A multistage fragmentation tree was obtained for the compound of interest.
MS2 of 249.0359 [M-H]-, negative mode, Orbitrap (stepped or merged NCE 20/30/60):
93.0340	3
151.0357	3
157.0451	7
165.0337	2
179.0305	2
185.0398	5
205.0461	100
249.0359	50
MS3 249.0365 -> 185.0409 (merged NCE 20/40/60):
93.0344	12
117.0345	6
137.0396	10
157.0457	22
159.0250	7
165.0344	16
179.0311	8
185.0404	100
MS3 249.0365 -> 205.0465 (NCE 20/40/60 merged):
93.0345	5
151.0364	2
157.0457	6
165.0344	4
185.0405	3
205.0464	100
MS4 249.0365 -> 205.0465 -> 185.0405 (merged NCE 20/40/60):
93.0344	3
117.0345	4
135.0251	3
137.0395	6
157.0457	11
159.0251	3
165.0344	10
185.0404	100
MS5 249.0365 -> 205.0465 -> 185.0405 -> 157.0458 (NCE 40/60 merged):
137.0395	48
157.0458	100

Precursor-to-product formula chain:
C13H7F2O3- -(CHFO2)-> C12H6FO-
C13H7F2O3- -(CO2)-> C12H7F2O- -(FH)-> C12H6FO- -(CO)-> C11H6F-
{"formula": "C13H8F2O3", "smiles": "O=C(O)c1cc(-c2ccc(F)cc2F)ccc1O", "name": "diflunisal"}
